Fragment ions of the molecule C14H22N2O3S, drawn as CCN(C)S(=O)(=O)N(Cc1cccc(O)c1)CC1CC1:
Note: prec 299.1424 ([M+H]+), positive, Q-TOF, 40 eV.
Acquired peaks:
strong (>30%): 107.050
medium (5-30%): 79.055 77.039
weak (<5%): 161.096 134.061 133.066 105.070
